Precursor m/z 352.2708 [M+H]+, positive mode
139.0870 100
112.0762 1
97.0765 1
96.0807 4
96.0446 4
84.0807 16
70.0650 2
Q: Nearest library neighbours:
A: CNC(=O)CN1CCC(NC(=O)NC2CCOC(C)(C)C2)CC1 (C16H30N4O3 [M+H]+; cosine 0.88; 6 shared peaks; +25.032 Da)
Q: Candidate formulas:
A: C18H33N5O2 (+0.3 ppm), C13H34ClN9 (+2.7 ppm), C16H38N3O3P (-4.4 ppm), C17H38ClN3O2 (-4.9 ppm), C18H38FNO2S (+8.0 ppm); 9 CHNOPSFCl formulas within 10 ppm
Q: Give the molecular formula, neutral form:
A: C18H33N5O2
Q: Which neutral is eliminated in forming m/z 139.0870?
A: C11H23N3O
Q: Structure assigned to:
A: N-{1-[(methylcarbamoyl)methyl]piperidin-4-yl}-3-(pyrrolidin-1-yl)piperidine-1-carboxamide
Q: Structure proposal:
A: CNC(=O)CN1CCC(NC(=O)N2CCCC(N3CCCC3)C2)CC1
Q: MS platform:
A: Bruker timsTOF Pro 2
Q: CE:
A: 60 eV
Q: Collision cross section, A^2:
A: 186.4
